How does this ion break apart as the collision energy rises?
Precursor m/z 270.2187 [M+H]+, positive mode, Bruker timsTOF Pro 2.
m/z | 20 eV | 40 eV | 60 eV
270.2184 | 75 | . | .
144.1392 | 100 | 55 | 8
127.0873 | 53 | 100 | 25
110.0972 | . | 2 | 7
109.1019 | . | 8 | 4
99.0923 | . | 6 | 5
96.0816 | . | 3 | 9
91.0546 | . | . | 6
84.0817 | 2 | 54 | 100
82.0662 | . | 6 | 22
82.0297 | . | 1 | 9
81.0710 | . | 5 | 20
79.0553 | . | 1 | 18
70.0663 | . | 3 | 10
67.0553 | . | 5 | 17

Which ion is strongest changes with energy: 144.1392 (C8H18NO+) at the low end, 84.0817 (C5H10N+) at the high end.
Identify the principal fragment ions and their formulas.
144.1392 C8H18NO+; 127.0873 C6H11N2O+; 84.0817 C5H10N+; 82.0662 C5H8N+; 81.0710 C6H9+; 79.0553 C6H7+; 70.0663 C4H8N+; 67.0553 C5H7+
Empirical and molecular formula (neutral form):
C14H27N3O2
Tentative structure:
O=C(NCC1CCCN1)N1CCCC(CCO)CC1
Give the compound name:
4-(2-hydroxyethyl)-N-[(pyrrolidin-2-yl)methyl]azepane-1-carboxamide
